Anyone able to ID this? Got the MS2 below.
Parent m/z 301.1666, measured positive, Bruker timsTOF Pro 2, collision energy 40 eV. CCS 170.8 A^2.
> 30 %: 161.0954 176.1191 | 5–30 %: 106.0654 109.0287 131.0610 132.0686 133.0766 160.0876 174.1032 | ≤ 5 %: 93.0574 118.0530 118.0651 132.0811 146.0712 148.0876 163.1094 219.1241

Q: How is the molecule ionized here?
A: [M+H]+
Q: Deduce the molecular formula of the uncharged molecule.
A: C16H20N4O2
Q: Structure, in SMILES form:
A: n1nc(C2CCCN2C(=O)c2occc2C)ccc1N(C)C
